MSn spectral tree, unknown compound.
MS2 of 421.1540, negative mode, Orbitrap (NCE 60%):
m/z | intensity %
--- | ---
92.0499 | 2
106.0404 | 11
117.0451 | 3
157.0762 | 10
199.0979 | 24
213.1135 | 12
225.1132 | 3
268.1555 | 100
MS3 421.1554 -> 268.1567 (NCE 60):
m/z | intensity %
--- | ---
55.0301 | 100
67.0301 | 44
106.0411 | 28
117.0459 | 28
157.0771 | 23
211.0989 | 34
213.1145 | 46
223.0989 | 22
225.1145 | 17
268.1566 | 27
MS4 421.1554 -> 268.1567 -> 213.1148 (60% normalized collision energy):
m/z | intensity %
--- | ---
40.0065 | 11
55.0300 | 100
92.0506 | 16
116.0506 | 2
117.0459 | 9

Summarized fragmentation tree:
C22H22ClN6O- -(C7H4ClNO)-> C15H18N5- -(C3H5N)-> C12H13N4-
{"adduct": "[M-H]-", "formula": "C22H23ClN6O", "smiles": "Cc1cc(Nc2ccccc2)nc(N2CCN(C(=O)Nc3ccc(Cl)cc3)CC2)n1", "name": "N-(4-CHLOROPHENYL)-4-[4-METHYL-6-(PHENYLAMINO)PYRIMIDIN-2-YL]PIPERAZINE-1-CARBOXAMIDE"}
